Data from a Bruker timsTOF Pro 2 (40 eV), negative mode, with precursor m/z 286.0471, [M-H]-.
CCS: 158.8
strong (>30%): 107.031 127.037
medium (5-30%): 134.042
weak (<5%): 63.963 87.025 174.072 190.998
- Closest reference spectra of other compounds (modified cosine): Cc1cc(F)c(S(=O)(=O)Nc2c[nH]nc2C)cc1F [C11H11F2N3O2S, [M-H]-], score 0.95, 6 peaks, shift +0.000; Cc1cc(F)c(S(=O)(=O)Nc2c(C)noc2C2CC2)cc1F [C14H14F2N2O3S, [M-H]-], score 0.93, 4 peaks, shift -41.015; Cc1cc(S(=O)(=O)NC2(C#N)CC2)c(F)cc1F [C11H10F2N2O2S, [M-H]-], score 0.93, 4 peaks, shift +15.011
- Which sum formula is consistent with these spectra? C11H11F2N3O2S
- Write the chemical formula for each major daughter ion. 190.998 C7H5F2O2S-, 127.037 C7H5F2-, 107.031 C7H4F-, 63.963 O2S-
- double_bond_equivalents: 7
- Substructures: sulfonamide; benzene ring; pyrazole; aryl fluoride
- Enter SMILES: c1(F)cc(F)c(C)cc1S(=O)(=O)Nc1c[nH]nc1C
